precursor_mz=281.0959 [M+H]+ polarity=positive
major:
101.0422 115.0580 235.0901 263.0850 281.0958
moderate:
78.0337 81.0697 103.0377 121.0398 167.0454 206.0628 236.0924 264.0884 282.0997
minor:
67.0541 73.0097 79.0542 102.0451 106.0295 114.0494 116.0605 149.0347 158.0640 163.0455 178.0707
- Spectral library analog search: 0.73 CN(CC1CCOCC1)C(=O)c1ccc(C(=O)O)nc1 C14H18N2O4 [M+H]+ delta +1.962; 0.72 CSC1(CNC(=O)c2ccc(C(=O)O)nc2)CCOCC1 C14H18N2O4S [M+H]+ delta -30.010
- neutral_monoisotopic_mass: 280.0882
- Candidate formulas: C13H13F5O (-0.1 ppm), C13H16N2O3S (+1.6 ppm), C14H17O4P (+7.8 ppm); 34 CHNOPSFCl formulas within 10 ppm
- What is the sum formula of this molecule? C13H16N2O3S
- Annotated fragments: 263.0850 C13H15N2O2S+, 235.0901 C12H15N2OS+, 101.0422 C5H9S+
- Translate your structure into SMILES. CC1(CNC(=O)c2ccc(C(=O)O)nc2)CCCS1
- Name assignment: 5-{[(2-methylthiolan-2-yl)methyl]carbamoyl}pyridine-2-carboxylic acid
- Instrument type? Bruker timsTOF Pro 2
- Energy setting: stepped 20/40/60 eV
- CCS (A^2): 170.6
